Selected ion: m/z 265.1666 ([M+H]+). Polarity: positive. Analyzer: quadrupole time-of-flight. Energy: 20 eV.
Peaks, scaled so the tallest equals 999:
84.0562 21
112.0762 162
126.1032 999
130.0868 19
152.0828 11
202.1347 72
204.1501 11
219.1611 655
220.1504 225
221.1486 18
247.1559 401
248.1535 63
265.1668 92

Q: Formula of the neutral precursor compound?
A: C13H20N4O2
Q: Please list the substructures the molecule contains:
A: amide; lactam; pyrazole
Q: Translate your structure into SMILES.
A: CC(C)c1cc(NC(=O)C2CCCCC(=O)N2)[nH]n1
Q: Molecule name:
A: 7-oxo-N-[3-(propan-2-yl)-1H-pyrazol-5-yl]azepane-2-carboxamide
